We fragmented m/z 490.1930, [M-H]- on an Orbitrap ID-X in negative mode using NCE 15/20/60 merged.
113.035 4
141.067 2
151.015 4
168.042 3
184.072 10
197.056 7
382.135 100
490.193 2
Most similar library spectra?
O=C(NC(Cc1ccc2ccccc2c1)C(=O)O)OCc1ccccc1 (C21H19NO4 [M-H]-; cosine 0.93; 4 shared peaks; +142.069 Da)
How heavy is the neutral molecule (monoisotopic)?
491.2016
Possible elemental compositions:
C24H23F2N9O (+1.9 ppm), C22H29N5O8 (-2.7 ppm), C25H31ClFN3O4 (+3.2 ppm), C21H35ClF4NO3P (+4.8 ppm); 126 CHNOPSFCl formulas within 5 ppm
Assigned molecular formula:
C22H29N5O8
Q: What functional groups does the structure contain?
ester, amide, carbamate, benzene ring
Structural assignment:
CCOC(=O)C=CC(=O)N(CC(N)=O)NC(=O)C(C)NC(=O)C(C)NC(=O)OCc1ccccc1
